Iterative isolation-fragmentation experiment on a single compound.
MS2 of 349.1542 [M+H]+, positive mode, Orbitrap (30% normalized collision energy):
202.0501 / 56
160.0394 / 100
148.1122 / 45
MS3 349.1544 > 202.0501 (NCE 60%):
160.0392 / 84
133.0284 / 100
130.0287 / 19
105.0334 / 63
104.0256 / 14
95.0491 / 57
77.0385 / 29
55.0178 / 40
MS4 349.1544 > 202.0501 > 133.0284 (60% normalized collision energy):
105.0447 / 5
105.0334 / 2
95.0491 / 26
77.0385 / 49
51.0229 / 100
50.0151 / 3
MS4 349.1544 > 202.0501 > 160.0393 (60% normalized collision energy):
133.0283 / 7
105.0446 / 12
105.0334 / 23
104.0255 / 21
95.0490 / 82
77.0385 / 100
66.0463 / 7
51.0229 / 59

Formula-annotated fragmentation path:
C21H21N2O3+ -(C10H13N)-> C11H8NO3+ -(C3H3NO)-> C8H5O2+
C21H21N2O3+ -(C10H13N)-> C11H8NO3+ -(C2H2O)-> C9H6NO2+
What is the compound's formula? C21H20N2O3. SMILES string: CC1CN(C(=O)CCN2C(=O)c3ccccc3C2=O)Cc2ccccc21.
